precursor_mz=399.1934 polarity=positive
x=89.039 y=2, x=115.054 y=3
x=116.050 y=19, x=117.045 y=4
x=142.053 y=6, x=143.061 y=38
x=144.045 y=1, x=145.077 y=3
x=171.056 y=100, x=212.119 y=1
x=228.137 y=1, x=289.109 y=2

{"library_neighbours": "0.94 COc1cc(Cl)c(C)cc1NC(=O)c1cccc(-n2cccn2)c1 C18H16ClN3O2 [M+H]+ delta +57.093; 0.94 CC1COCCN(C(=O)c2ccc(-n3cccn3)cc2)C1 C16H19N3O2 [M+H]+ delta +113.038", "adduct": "[M+H]+", "candidate_formulas": "C18H33F2O3PS (+1.3 ppm), C23H22N6O (+1.5 ppm), C22H35ClS2 (-1.9 ppm), C23H30N2S2 (+2.7 ppm), C18H35ClO5S (-8.2 ppm); 94 CHNOPSFCl formulas within 10 ppm", "formula": "C23H22N6O", "fragments": "171.056 C10H7N2O+; 143.061 C9H7N2+; 142.053 C9H6N2+", "name": "4-(1H-pyrazol-1-yl)-N-(3-{5H,6H,7H,8H,9H-[1,2,4]triazolo[4,3-a]azepin-3-yl}phenyl)benzamide", "smiles": "O=C(Nc1cccc(-c2nnc3n2CCCCC3)c1)c1ccc(-n2cccn2)cc1", "instrument": "Bruker timsTOF Pro 2", "collision_energy": "60 eV", "ccs": "207.5"}
